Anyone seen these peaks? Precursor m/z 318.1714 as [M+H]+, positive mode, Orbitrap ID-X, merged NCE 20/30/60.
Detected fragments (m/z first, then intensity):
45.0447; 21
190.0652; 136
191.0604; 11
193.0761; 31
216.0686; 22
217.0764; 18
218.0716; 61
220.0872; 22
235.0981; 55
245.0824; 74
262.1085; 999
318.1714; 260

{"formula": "C19H19N5", "fragments": "262.1085 C15H12N5+; 245.0824 C15H9N4+", "class": "Benzenoids / Naphthalenes", "smiles": "CC(C)(C)n1nc(-c2cccc3ccccc23)c2c(N)ncnc21"}
